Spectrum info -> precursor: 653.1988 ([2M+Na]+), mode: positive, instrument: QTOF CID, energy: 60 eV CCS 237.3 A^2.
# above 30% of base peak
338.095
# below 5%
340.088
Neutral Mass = 315.1041
Formula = C16H17N3O2S
Rdbe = 10
